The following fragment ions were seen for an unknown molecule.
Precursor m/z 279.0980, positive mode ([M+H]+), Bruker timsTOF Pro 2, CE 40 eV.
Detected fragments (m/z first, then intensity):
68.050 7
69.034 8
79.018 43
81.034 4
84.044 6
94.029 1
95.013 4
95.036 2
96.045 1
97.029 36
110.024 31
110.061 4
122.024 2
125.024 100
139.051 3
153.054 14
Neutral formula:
C13H14N2O5
Proposed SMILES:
CCOC(=O)c1ccc(CNC(=O)c2cc(C)on2)o1
What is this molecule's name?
ethyl 5-{[(5-methyl-1,2-oxazol-3-yl)formamido]methyl}furan-2-carboxylate
